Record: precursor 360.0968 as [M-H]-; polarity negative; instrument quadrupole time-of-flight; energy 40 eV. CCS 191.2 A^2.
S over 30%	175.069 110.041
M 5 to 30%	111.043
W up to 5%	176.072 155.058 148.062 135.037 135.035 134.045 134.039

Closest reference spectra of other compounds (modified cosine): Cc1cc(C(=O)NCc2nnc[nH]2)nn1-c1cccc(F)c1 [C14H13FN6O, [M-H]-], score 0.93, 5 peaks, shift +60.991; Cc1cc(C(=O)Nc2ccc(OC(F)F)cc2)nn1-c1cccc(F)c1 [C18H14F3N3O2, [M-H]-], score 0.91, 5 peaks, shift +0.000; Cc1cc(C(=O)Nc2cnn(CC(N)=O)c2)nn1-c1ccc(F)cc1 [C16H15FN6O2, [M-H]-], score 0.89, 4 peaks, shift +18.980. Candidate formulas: C18H14F3N3O2 (+0.7 ppm), C21H16FN3S (-2.3 ppm), C14H23Cl2F2NO3 (+4.9 ppm), C11H11F4N9O (+5.0 ppm), C14H10F3N9 (+8.2 ppm); 100 CHNOPSFCl formulas within 10 ppm. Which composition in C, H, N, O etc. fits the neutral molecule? C18H14F3N3O2. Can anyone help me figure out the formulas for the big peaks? 110.041 C6H5FN-. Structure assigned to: N-[4-(difluoromethoxy)phenyl]-1-(4-fluorophenyl)-5-methyl-1H-pyrazole-3-carboxamide. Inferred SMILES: Cc1cc(C(=O)Nc2ccc(OC(F)F)cc2)nn1-c1ccc(F)cc1.
